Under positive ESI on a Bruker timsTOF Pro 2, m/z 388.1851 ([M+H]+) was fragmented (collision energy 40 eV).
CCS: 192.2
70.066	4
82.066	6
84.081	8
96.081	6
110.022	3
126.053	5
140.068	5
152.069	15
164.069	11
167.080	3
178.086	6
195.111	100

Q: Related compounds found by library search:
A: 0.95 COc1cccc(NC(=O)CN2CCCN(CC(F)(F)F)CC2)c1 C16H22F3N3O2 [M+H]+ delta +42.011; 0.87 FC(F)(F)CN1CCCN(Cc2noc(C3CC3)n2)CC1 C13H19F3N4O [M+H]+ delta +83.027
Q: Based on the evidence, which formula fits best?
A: C18H24F3N3O3
Q: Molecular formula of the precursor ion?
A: C18H25F3N3O3+
Q: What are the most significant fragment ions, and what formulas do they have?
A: 195.111 C8H14F3N2+; 164.069 C7H9F3N+; 152.069 C6H9F3N+; 84.081 C5H10N+; 82.066 C5H8N+
Q: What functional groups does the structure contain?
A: amide, tertiary amine, benzene ring, trifluoromethyl
Q: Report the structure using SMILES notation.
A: O=C(CN1CCCN(CC(F)(F)F)CC1)Nc1ccc2c(c1)OCCCO2
